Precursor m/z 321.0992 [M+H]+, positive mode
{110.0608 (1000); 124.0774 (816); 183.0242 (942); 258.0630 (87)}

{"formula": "C16H17ClN2O3", "precursor_ion": "C16H18ClN2O3+", "fragments": "124.0774 C7H10NO+, 110.0608 C6H8NO+", "smiles": "COc1ccc(CNCc2cc(Cl)c3c(c2)OCCO3)cn1", "instrument": "Bruker timsTOF Pro 2", "collision_energy": "40 eV", "ccs": "242.2"}
